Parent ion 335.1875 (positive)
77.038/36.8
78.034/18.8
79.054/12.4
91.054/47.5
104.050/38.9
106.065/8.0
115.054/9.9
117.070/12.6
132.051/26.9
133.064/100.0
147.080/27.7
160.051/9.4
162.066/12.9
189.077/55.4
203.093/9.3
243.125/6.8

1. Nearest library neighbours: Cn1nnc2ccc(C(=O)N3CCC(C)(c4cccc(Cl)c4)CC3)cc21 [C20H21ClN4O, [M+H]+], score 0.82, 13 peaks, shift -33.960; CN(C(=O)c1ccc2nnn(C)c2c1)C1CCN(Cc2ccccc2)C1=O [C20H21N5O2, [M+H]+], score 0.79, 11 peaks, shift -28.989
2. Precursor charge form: [M+H]+
3. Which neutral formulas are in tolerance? C14H27ClF4N2 (+1.0 ppm), C20H22N4O (+2.6 ppm), C10H20F2N10O (+3.8 ppm), C18H32Cl2O (-8.4 ppm); 31 CHNOPSFCl formulas within 10 ppm
4. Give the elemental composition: C20H22N4O
5. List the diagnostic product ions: 91.054 = benzyl/tropylium; 77.038 = phenyl
6. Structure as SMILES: Cn1nnc2ccc(C(=O)N3CCCC(Cc4ccccc4)C3)cc21
7. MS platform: Bruker timsTOF Pro 2
8. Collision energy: 60 eV
9. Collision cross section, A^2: 178.6
